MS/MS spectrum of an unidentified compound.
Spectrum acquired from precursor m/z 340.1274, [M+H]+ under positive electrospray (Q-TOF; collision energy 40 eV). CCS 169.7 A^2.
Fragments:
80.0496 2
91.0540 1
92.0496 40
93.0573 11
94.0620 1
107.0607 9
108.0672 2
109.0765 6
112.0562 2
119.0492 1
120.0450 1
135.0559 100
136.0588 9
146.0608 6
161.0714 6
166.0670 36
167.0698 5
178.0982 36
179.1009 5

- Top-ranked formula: C16H16F3N3O2
- Write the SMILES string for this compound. O=C(NCCOc1ccccc1C(F)(F)F)NCc1cccnc1
- Identified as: 1-[(pyridin-3-yl)methyl]-3-{2-[2-(trifluoromethyl)phenoxy]ethyl}urea
